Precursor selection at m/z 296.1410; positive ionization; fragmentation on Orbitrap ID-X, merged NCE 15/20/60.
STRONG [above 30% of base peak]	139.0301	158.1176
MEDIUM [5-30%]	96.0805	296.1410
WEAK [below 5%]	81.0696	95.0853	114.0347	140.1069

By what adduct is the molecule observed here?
[M+H]+
What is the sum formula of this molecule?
C14H18FN3O3
SMILES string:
O=C(O)CCC1CCCN(C(=O)Nc2cncc(F)c2)C1
